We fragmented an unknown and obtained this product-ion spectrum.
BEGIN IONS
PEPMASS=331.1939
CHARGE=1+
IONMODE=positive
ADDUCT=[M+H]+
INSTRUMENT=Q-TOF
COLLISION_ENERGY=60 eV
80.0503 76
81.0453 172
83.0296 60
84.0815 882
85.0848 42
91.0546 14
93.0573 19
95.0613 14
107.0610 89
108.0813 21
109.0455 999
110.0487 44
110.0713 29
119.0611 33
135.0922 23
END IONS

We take [M+H]+, so the intact neutral weighs 331.1939 - 1.0073 = 330.1866 Da.
Accurate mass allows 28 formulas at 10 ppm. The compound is C18H23FN4O (+3.1 ppm, 9 rings plus double bonds).
So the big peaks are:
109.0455 C7H6F+, loss of C11H18N4O; fluorobenzyl
84.0815 C5H10N+, loss of C13H14FN3O; tetrahydropyridinium (piperidine type)
81.0453 C4H5N2+, loss of C14H19FN2O
Note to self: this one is CC(Cc1ccccc1F)NC(=O)N1CCCCC1c1cn[nH]c1, C18H23FN4O.
